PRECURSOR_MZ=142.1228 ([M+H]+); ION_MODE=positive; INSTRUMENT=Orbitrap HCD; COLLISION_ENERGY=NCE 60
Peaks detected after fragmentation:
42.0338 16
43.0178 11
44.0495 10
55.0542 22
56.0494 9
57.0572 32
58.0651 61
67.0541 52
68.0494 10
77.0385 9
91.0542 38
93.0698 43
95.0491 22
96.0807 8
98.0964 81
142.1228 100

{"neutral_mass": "141.1154", "precursor_ion": "C8H16NO+", "fragments": "98.0964 C6H12N+, 95.0491 C6H7O+, 93.0698 C7H9+, 91.0542 C7H7+, 67.0541 C5H7+, 58.0651 C3H8N+, 57.0572 C3H7N+, 55.0542 C4H7+", "formula": "C8H15NO", "rdbe": "2", "class": "Tropane alkaloids", "np_class": "Alkaloids > Ornithine alkaloids > Tropane alkaloids", "groups": "alcohol, tertiary amine, piperidine, pyrrolidine", "smiles": "CN1C2CCC1CC(O)C2", "name": "Tropine"}
